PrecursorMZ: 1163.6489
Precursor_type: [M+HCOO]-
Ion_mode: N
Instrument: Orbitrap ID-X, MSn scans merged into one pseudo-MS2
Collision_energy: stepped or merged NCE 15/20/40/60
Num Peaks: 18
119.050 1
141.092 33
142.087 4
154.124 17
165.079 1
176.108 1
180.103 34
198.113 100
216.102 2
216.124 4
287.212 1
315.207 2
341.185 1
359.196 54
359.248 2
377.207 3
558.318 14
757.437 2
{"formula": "C60H90N6O14", "class": "Depsipeptides", "name": "Emodepside", "smiles": "CC(C)CC1C(=O)OC(Cc2ccc(N3CCOCC3)cc2)C(=O)N(C)C(CC(C)C)C(=O)OC(C)C(=O)N(C)C(CC(C)C)C(=O)OC(Cc2ccc(N3CCOCC3)cc2)C(=O)N(C)C(CC(C)C)C(=O)OC(C)C(=O)N1C"}
